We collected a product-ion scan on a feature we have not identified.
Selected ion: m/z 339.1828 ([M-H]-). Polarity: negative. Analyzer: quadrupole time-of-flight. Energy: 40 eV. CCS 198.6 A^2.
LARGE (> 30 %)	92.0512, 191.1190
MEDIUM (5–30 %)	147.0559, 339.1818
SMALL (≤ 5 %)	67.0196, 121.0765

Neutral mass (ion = [M-H]-): 339.1828 + 1.0073 = 340.1901 Da.
How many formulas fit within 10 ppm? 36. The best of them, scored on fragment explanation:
C19H24N4O2 +0.4 ppm, 100%
C16H25FN4O3 -2.9 ppm, 100%
C17H29N2O3P -4.4 ppm, 100%
C18H29ClN2O2 -4.9 ppm, 100%
C12H21FN10O +5.0 ppm, 100%
Coverage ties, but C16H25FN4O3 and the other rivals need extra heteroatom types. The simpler C19H24N4O2 is right (+0.4 ppm; RDBE 10).
Subformula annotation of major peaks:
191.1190 C11H15N2O-, loss of C8H8N2O
147.0559 C8H7N2O-, loss of C11H16N2O
92.0512 C6H6N-, loss of C13H17N3O2
Pretty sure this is CCC(C)NC(=O)c1ccc(NC(=O)C2CCn3cncc3C2)cc1 - formula checks out as C19H24N4O2.
Configuration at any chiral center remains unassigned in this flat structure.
